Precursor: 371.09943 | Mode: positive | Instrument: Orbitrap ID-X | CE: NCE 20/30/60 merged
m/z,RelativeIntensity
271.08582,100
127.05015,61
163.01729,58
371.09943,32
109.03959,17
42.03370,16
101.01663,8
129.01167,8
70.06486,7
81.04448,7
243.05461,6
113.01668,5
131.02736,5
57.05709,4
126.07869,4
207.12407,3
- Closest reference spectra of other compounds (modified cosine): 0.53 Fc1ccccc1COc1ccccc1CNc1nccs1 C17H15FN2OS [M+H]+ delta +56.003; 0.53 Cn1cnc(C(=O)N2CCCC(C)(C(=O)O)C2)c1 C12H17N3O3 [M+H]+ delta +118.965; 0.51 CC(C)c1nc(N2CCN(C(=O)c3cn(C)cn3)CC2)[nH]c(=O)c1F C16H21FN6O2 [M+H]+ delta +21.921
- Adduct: [M+H]+
- Formulas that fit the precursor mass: C12H17F3N4O4S (-0.3 ppm), C12H23ClF3O5P (-0.6 ppm), C12H23ClF4N2S2 (-1.6 ppm), C13H18F3N2O5P (+4.4 ppm); 73 CHNOPSFCl formulas within 5 ppm
- Which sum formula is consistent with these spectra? C12H17F3N4O4S
- Candidate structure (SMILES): Cn1cnc(S(=O)(=O)N2CCCN(C(=O)OCC(F)(F)F)CC2)c1
